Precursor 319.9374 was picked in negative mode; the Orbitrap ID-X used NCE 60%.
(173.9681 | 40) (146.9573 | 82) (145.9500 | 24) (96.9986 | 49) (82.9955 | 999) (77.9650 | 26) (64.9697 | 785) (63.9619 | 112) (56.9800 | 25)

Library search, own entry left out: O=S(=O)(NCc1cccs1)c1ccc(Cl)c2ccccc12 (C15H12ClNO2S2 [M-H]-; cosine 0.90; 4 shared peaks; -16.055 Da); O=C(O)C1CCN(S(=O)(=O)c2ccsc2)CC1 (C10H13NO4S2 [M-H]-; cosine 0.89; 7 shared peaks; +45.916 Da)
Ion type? [M-H]-
MONOISOTOPIC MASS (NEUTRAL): 320.9452
Formula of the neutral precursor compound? C11H9Cl2NO2S2
Which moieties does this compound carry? sulfonamide; benzene ring; thiophene; aryl chloride
Proposed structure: O=S(=O)(NCc1ccc(Cl)cc1Cl)c1cccs1
